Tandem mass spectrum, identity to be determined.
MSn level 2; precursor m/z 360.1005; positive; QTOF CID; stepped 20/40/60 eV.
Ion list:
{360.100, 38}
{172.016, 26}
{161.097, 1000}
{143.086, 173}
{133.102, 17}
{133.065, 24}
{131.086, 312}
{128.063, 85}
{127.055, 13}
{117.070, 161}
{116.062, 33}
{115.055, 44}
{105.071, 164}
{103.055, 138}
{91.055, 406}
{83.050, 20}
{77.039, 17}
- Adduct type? [M+H]+
- What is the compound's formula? C19H18ClNO4
- Translate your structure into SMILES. O1CCC(C(=O)Nc2cc3c(cc2Cl)OCO3)(c2ccccc2)CC1
